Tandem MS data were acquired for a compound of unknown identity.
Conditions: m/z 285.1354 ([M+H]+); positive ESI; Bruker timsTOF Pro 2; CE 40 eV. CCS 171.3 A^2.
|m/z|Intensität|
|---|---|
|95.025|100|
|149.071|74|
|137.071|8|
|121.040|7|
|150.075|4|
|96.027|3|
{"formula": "C15H16N4O2", "smiles": "O=C(c1cnn(C2CCC2)c1)N1CCOc2ncccc21"}
